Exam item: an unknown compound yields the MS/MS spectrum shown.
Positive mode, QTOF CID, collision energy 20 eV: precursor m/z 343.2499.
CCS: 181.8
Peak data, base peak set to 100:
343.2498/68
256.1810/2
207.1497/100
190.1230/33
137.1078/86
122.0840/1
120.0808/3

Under [M+H]+, neutral M equals 343.2499 - 1.0073 = 342.2426 Da.
The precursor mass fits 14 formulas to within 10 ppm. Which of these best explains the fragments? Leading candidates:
C17H31FN4O2 -1.4 ppm, 84%
C20H30N4O +1.9 ppm, 100%
C18H35N2O2P -2.9 ppm, 84%
C17H34N4OS -7.9 ppm, 84%
Formula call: C20H30N4O | +1.9 ppm | RDBE 8
Observed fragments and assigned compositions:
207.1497 C12H19N2O+, loss of C8H12N2
190.1230 C12H16NO+, loss of C8H15N3
137.1078 C8H13N2+, loss of C12H18N2O
We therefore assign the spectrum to CC(C)(C)c1n[nH]cc1CNCc1ccccc1CN1CCOCC1, a compound of formula C20H30N4O.
